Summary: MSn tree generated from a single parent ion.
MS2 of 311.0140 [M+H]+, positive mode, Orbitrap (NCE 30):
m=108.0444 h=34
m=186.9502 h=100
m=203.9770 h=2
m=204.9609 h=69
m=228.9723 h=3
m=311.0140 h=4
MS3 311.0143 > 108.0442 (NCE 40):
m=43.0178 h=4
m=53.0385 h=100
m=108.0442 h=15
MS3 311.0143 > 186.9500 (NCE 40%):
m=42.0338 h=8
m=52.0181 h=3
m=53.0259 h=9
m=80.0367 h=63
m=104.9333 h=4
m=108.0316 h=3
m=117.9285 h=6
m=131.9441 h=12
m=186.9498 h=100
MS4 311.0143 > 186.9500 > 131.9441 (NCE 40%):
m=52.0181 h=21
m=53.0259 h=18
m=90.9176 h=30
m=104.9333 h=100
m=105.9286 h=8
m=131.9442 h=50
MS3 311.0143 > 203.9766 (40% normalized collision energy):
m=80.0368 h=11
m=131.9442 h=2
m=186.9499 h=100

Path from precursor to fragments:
C11H12BrN4O2+ -(C5H6BrN3O)-> C6H6NO+
C11H12BrN4O2+ -(C6H8N2O)-> C5H4BrN2O+ -(C2HNO)-> C3H3BrN+
C11H12BrN4O2+ -(C6H5NO)-> C5H7BrN3O+
formula: C11H11BrN4O2
name: 4-bromo-1-methyl-N'-[(5-methyl-2-furyl)methylene]-1H-pyrazole-5-carbohydrazide
smiles: Cc1ccc(C=NNC(=O)c2c(Br)cnn2C)o1
